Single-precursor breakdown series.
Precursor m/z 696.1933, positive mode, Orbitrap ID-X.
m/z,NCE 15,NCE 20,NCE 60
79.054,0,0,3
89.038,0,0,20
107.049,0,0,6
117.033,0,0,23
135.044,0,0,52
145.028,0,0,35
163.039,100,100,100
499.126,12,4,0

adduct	[M+NH4]+
fragments	499.126 C25H23O11+; 163.039 C9H7O3+; 145.028 C9H5O2+; 135.044 C8H7O2+; 117.033 C8H5O+; 89.038 C7H5+
formula	C34H30O15
name	3,4,5-tricaffeoylquinic acid
smiles	C(=O)(O)C1(O)CC(OC(=O)C=Cc2ccc(O)c(O)c2)C(OC(=O)C=Cc2ccc(O)c(O)c2)C(OC(=O)C=Cc2ccc(O)c(O)c2)C1
